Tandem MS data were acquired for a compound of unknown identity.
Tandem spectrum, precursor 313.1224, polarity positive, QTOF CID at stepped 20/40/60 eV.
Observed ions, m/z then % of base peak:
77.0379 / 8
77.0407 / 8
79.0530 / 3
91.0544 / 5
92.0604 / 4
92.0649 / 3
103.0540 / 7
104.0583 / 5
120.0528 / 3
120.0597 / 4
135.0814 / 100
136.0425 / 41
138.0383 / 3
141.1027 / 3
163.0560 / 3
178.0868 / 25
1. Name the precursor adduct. [M+H]+
2. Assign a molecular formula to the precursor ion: C14H21N2O4S+
3. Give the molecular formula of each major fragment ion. 178.0868 C10H12NO2+; 136.0425 C4H10NO2S+; 135.0814 C9H11O+; 103.0540 C8H7+; 92.0604 C7H8+; 91.0544 C7H7+; 77.0407 C3H9S+; 77.0379 C6H5+
4. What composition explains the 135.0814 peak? C9H11O+
5. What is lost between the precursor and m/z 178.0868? C4H9NO2S
6. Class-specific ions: 91.0544 = benzyl/tropylium; 77.0379 = phenyl
7. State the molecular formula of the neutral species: C14H20N2O4S
8. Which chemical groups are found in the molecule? methoxy, urea, benzene ring
9. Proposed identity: N-[(3-methoxy-5-methylphenyl)methyl]-1,1-dioxo-1lambda6-thiomorpholine-4-carboxamide
10. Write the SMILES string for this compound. COc1cc(C)cc(CNC(=O)N2CCS(=O)(=O)CC2)c1
